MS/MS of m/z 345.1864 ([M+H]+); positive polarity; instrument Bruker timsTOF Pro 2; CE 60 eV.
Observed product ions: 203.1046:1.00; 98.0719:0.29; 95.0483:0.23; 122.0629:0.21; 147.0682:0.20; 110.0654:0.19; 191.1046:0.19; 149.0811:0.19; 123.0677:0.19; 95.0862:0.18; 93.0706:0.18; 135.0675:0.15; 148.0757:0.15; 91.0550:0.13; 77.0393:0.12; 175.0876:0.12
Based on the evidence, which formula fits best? C17H24N6S. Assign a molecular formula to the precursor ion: C17H25N6S+. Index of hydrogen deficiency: 9. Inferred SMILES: Cc1cc(N)n(-c2cc(N3CCSC4(CCCCC4)C3)ncn2)n1.
